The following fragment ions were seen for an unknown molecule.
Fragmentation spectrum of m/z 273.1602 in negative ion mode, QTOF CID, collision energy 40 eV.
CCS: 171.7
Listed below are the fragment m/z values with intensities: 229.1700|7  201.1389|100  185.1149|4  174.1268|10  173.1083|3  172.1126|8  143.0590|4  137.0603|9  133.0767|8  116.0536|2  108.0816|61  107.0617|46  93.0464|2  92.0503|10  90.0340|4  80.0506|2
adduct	[M-H]-
precursor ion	C16H21N2O2-
fragments	229.1700 C15H21N2-; 201.1389 C13H17N2-; 174.1268 C12H16N-; 172.1126 C12H14N-; 137.0603 C8H9O2-; 133.0767 C8H9N2-; 107.0617 C6H7N2-; 92.0503 C6H6N-
neutral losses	CO2 (carbon dioxide) to 229.1700
formula	C16H22N2O2
rdbe	7
smiles	O=C(O)C1(n2cc(C3CC3)cn2)CCCC2(CCC2)C1
